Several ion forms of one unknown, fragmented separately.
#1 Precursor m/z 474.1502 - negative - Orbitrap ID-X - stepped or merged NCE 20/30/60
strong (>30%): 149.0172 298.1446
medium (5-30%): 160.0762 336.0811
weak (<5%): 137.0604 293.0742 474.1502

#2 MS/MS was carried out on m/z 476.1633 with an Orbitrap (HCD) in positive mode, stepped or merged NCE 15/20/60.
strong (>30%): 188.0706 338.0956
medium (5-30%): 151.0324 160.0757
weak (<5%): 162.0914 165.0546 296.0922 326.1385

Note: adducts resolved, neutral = 475.1575 from 474.1502 as [M-H]-; 475.1560 from 476.1633 as [M+H]+.
1. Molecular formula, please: C26H25N3O4S
2. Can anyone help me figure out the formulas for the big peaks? from the [M+H]+ precursor, 338.0956 C18H16N3O2S+, 326.1385 C19H20NO4+, 188.0706 C11H10NO2+, 160.0757 C10H10NO+, 151.0324 C7H7N2S+
3. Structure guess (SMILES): COc1ccc(C2C(C(=O)Nc3nc4ccccc4s3)=C(C)NC3=C2C(=O)CCC3)c(OC)c1
4. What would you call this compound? N-(1,3-BENZOTHIAZOL-2-YL)-4-(2,4-DIMETHOXYPHENYL)-2-METHYL-5-OXO-1,4,5,6,7,8-HEXAHYDROQUINOLINE-3-CARBOXAMIDE
